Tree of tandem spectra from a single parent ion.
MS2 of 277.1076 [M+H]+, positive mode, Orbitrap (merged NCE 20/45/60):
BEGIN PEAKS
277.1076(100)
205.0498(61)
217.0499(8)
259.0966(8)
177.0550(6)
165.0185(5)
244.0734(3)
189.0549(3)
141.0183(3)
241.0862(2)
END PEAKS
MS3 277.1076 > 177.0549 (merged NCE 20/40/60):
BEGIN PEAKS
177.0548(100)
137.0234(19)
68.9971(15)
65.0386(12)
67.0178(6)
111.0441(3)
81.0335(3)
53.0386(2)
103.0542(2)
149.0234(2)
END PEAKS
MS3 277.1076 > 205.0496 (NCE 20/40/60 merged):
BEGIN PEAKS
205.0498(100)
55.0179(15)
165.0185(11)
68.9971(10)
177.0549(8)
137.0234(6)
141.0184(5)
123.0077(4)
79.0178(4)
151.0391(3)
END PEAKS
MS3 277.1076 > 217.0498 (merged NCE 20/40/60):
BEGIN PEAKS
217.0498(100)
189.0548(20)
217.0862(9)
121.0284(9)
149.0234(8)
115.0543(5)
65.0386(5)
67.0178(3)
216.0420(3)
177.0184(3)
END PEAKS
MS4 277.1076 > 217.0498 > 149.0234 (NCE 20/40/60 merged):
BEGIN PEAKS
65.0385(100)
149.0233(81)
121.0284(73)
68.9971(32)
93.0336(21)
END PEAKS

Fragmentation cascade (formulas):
C15H17O5+ -(C5H8O2)-> C10H9O3+
C15H17O5+ -(C4H8O)-> C11H9O4+
C15H17O5+ -(C3H8O)-> C12H9O4+ -(C4H4O)-> C8H5O3+
- Elemental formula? C15H16O5
- Superclass/class: 1-benzopyrans
- Proposed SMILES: Cc1cc(=O)c2c(O)c3c(cc2o1)OC(C(C)(C)O)C3
- Which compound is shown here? Visammiol
- Source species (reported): Ammi visnaga, Angelica lucida, Angelica japonica, Angelica gmelinii
